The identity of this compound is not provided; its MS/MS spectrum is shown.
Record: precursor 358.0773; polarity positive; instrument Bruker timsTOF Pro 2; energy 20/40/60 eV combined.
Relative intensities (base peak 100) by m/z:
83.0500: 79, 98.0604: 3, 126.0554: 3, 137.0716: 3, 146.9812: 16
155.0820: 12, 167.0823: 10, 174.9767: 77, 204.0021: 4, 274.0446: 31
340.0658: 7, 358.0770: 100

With [M+H]+ as the ion type, we get M = 358.0773 - 1.0073 = 357.0700.
Accurate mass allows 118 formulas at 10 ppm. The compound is C15H14ClF2N3O3 (+2.4 ppm, 9 rings plus double bonds).
Product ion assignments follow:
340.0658 C15H13ClF2N3O2+, loss of water (H2O)
274.0446 C12H11ClF2NO2+, loss of C3H4N2O
204.0021 C8H5ClF2NO+, loss of C7H10N2O2
174.9767 C7H2ClF2O+, loss of C8H13N3O2
155.0820 C7H11N2O2+, loss of C8H4ClF2NO
146.9812 C6H2ClF2+, loss of C9H13N3O3
126.0554 C6H8NO2+, loss of C9H7ClF2N2O
98.0604 C5H8NO+, loss of C10H7ClF2N2O2
83.0500 C5H7O+, loss of C10H8ClF2N3O2
For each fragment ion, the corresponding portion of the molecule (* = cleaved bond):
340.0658 *CCC(CNC(=O)c1cc(F)c(Cl)cc1F)C(*)c1nc(C)no1
274.0446 *C1OCCC1CNC(=O)c1cc(F)c(Cl)cc1F
204.0021 *CNC(=O)c1cc(F)c(Cl)cc1F
174.9767 *C(=O)c1cc(F)c(Cl)cc1F
Structure: Cc1noc(C2OCCC2CNC(=O)c2cc(F)c(Cl)cc2F)n1 (C15H14ClF2N3O3).
Stereoisomers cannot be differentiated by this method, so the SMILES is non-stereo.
